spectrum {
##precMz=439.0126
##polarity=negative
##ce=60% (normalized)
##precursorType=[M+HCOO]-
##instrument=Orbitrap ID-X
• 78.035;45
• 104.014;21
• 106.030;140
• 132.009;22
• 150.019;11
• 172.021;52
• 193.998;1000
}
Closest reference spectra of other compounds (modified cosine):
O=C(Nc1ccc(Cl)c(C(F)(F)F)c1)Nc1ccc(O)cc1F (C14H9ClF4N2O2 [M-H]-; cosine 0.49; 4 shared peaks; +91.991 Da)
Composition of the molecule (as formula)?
C15H8ClF5N2O3
Proposed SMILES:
O=C(Nc1ccc2c(c1)OC(F)(F)O2)Nc1ccc(Cl)c(C(F)(F)F)c1
